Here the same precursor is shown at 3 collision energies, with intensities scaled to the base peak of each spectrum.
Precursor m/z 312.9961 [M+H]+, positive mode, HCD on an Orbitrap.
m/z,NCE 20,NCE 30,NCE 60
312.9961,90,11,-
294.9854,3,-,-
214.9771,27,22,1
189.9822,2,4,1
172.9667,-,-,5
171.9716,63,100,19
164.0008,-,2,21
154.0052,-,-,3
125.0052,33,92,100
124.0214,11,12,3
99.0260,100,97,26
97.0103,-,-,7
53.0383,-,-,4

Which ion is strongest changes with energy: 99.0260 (C5H7S+) at the low end, 125.0052 (C6H5OS+) at the high end.
Interpreted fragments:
214.9771 C8H5Cl2N2O+, 171.9716 C7H4Cl2N+, 125.0052 C6H5OS+, 124.0214 C6H6NS+, 99.0260 C5H7S+
Suggest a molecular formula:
C13H10Cl2N2OS
Best-matching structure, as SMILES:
Cc1ccsc1C(=O)NN=Cc1c(Cl)cccc1Cl
